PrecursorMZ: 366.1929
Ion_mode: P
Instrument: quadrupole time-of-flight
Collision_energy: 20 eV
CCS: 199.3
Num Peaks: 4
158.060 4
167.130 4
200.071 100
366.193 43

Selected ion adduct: [M+H]+
What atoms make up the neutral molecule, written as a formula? C20H23N5O2
Which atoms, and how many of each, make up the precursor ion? C20H24N5O2+
Substructure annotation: amide; benzene ring; piperazine; pyrazole
Annotated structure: Cn1cc(N2CCN(C(=O)CCc3ncc(-c4ccccc4)o3)CC2)cn1
